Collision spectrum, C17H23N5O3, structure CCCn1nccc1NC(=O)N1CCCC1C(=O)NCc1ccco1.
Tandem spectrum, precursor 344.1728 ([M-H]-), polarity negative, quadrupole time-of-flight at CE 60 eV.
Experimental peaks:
> 67.019[18] (C4H3O-)
> 78.035[3] (C5H4N-)
> 79.020[6] (C5H3O-)
> 82.041[8] (C3H4N3-)
> 85.041[6] (C3H5N2O-)
> 94.030[12] (C5H4NO-)
> 96.045[42] (C5H6NO-)
> 111.056[3] (C5H7N2O-)
> 113.072[100] (C5H9N2O-)
> 165.067[4] (C8H9N2O2-)
> 191.084[3] (C10H11N2O2-)
> 193.098[17] (C10H13N2O2-)
